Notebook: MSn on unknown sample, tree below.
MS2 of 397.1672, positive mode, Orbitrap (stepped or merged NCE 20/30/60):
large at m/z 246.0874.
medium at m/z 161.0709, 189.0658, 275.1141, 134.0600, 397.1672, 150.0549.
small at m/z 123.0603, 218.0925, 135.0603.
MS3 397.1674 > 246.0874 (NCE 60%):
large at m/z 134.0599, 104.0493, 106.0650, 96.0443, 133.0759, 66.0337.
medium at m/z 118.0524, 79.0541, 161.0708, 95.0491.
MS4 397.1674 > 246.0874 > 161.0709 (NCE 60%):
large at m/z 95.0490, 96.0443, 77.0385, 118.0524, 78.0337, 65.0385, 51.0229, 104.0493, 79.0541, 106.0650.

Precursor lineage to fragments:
C21H22FN4O3+ -(C9H10FN)-> C12H12N3O3+
{"adduct": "[M+H]+", "formula": "C21H21FN4O3", "smiles": "CCc1c(C(=O)N2CCC2c2cccc(F)c2)cnc2c1c(=O)n(C)c(=O)n2C"}
